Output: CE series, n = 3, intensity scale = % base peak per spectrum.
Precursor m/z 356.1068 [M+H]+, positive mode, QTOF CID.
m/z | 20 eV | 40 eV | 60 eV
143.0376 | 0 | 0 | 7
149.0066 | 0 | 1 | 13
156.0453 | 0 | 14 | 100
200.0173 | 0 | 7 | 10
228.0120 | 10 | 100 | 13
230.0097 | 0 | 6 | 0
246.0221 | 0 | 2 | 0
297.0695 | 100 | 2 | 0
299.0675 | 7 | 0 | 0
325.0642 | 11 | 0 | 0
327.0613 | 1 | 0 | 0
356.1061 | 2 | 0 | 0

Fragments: 325.0642 C17H13N2O3S+; 297.0695 C16H13N2O2S+; 228.0120 C12H6NO2S+
Formula: C18H17N3O3S
Smiles: CNC(=O)C1CCCN1C(=O)c1csc(-c2cc3ccccc3o2)n1
Name: 1-[2-(1-benzofuran-2-yl)-1,3-thiazole-4-carbonyl]-N-methylpyrrolidine-2-carboxamide
